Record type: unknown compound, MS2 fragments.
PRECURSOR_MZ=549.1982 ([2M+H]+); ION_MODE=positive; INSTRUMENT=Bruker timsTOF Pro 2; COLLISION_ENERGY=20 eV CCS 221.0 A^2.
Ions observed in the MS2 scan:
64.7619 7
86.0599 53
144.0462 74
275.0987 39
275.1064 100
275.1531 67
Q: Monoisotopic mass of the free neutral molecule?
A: 274.0954
Q: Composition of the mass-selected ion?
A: C28H29N4O8+
Q: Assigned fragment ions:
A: 144.0462 C9H6NO+; 86.0599 C4H8NO+
Q: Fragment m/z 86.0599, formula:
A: C4H8NO+
Q: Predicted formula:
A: C14H14N2O4
Q: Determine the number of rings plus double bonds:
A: 9
Q: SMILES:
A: N#CCc1cccc(C(=O)N2CCOCC2C(=O)O)c1
